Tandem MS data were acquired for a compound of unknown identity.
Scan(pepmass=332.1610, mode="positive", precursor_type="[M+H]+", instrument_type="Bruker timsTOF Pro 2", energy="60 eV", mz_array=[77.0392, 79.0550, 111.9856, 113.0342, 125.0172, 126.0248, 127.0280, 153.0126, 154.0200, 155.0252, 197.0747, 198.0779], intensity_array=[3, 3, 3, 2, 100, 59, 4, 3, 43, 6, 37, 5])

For [M+H]+ the neutral molecule weighs 332.1610 - 1.0073 = 331.1537.
43 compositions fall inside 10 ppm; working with C15H23F2N3OS (+2.2 ppm; RDBE 5).
Interpreting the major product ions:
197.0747 C9H13N2OS+, loss of C6H11F2N
126.0248 C5H6N2S+, loss of C10H18F2NO
125.0172 C5H5N2S+, loss of C10H19F2NO
Cleavage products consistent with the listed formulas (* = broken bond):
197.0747 *C(=O)Nc1sc(C)nc1CC(C)C
126.0248 *Cc1nc(C)sc1N*
125.0172 *Cc1nc(C)sc1N*
Structure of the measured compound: 4,4-difluoro-N-[2-methyl-4-(2-methylpropyl)-1,3-thiazol-5-yl]azepane-1-carboxamide, C15H23F2N3OS, Cc1nc(CC(C)C)c(NC(=O)N2CCCC(F)(F)CC2)s1.
